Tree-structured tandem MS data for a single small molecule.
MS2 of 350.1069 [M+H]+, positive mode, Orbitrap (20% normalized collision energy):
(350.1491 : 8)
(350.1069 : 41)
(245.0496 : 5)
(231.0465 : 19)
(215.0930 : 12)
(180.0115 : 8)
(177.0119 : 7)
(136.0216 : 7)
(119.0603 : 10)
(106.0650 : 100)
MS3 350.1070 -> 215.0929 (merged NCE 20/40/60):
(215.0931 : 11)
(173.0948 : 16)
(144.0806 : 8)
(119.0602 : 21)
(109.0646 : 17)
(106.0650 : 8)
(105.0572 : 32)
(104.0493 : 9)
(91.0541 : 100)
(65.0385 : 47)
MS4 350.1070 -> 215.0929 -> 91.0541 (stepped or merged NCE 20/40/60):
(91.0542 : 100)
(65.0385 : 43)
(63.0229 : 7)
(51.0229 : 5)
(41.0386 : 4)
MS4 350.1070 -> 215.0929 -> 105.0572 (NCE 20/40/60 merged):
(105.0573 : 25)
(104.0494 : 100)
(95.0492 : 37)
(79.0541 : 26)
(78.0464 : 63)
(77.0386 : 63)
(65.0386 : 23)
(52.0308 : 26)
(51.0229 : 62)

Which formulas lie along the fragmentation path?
C18H16N5OS+ -(C7H5NS)-> C11H11N4O+ -(C4H4N4O)-> C7H7+
C18H16N5OS+ -(C7H5NS)-> C11H11N4O+ -(C4H4N3O)-> C7H7N+
- So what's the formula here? C18H15N5OS
- Structure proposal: CC(=O)c1nnc(-c2nc3ccccc3s2)n1Nc1ccc(C)cc1
